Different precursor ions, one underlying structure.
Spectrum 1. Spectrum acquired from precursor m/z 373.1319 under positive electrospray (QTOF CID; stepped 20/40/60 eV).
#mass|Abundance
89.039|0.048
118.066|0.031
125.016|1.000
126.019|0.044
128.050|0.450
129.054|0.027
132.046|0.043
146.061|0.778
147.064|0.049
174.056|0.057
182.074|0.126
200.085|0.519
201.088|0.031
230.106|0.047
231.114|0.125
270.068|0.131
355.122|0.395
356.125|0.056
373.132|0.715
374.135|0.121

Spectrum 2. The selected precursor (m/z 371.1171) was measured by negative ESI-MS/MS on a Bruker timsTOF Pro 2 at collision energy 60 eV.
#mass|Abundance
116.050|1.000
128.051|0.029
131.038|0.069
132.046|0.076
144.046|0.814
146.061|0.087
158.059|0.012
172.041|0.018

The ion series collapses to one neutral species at 372.1246 from 373.1319 as [M+H]+, 372.1244 from 371.1171 as [M-H]-.
1. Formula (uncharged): C20H21ClN2O3
2. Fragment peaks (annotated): from the [M-H]- precursor, 146.061 C9H8NO-; 144.046 C9H6NO-; 132.046 C8H6NO-; 116.050 C8H6N-
3. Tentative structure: O=C1Nc2ccccc2C1CC(=O)N(CCCO)Cc1cccc(Cl)c1
